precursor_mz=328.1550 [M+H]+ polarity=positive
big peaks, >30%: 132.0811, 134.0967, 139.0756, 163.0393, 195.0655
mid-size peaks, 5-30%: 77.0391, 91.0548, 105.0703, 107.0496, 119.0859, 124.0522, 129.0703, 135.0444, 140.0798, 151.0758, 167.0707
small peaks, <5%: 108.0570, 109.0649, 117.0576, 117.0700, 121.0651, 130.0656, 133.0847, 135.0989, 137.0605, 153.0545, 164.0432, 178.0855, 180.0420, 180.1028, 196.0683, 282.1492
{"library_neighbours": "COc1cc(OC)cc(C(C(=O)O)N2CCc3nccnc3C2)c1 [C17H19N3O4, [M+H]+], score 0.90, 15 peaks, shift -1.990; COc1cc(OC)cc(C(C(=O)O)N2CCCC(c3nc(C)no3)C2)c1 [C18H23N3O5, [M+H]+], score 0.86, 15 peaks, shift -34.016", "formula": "C19H21NO4", "fragments": "195.0655 C10H11O4+, 163.0393 C9H7O3+, 139.0756 C8H11O2+, 134.0967 C9H12N+, 132.0811 C9H10N+", "smiles": "C1CN(C(C(=O)O)c2cc(OC)cc(OC)c2)Cc2ccccc21", "instrument": "Bruker timsTOF Pro 2", "collision_energy": "40 eV", "ccs": "180.2"}
